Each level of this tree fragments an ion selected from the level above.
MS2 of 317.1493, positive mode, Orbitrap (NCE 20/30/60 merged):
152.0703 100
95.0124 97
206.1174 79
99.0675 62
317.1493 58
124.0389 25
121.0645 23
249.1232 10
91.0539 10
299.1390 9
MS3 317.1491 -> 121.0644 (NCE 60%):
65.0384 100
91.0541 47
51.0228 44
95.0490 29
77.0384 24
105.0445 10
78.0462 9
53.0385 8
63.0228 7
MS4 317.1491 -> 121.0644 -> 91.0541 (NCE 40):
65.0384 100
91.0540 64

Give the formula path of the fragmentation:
C17H21N2O4+ -(C9H12N2O3)-> C8H9O+ -(CH2O)-> C7H7+
{"adduct": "[M+H]+", "formula": "C17H20N2O4", "name": "N-(3-{[2-(2-methylphenoxy)acetyl]amino}propyl)-2-furamide", "smiles": "Cc1ccccc1OCC(=O)NCCCNC(=O)c1ccco1"}
